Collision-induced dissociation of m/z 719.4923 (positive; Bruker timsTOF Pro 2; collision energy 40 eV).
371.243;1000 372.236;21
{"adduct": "[2M+Na]+", "formula": "C19H32N4O2", "precursor_ion": "C38H64N8NaO4+", "fragments": "371.243 C19H32N4NaO2+", "rdbe": "6"}
